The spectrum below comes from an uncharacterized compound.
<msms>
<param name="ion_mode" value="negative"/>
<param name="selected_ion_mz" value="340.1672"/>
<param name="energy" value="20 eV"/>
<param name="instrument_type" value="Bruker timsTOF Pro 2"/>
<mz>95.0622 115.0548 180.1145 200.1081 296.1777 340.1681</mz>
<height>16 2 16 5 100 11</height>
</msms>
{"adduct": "[M-H]-", "formula": "C19H23N3O3", "smiles": "Cc1cc(C)n(C(C)CC(=O)NC2CC(C(=O)O)c3ccccc32)n1"}
